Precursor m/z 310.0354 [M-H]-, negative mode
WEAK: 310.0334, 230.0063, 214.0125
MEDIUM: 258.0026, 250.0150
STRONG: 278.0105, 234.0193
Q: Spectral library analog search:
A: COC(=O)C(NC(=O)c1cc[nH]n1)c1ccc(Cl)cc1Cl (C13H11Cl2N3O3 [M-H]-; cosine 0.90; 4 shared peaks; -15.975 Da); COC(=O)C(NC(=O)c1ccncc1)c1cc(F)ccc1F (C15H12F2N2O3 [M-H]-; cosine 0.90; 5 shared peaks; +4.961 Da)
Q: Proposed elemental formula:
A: C14H11F2NO3S
Q: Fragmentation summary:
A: 278.0105 C13H6F2NO2S-; 258.0026 C13H5FNO2S-; 250.0150 C12H6F2NOS-; 234.0193 C12H6F2NS-; 214.0125 C12H5FNS-
Q: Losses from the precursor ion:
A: CH4O (methanol) to 278.0105
Q: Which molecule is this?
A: methyl 2-(2,5-difluorophenyl)-2-[(thiophen-3-yl)formamido]acetate
Q: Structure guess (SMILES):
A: COC(=O)C(NC(=O)c1ccsc1)c1cc(F)ccc1F
Q: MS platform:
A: Bruker timsTOF Pro 2
Q: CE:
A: 20 eV
Q: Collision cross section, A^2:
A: 168.8
